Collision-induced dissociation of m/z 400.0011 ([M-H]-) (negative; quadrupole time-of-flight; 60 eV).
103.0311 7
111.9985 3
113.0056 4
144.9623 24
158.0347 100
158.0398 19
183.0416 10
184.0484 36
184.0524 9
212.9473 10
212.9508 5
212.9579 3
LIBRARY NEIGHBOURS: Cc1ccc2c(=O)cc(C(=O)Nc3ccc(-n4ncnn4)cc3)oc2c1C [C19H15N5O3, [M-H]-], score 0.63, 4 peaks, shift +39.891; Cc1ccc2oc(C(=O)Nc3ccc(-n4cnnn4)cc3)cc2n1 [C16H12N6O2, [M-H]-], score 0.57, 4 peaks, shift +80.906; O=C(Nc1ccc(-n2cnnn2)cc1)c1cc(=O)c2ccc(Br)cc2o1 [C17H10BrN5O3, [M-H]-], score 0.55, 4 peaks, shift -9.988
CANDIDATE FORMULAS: C17H9Cl2N5O3 (+0.3 ppm), C11H3F4N9O2S (+4.3 ppm), C12H8F5N3O5S (-5.3 ppm), C22H9Cl2N3O (-9.7 ppm); 222 CHNOPSFCl formulas within 10 ppm
FORMULA: C17H9Cl2N5O3
GROUPS: amide, benzene ring, aryl chloride
SMILES: n1ncnn1-c1ccc(NC(=O)c2cc(=O)c3cc(Cl)cc(Cl)c3o2)cc1
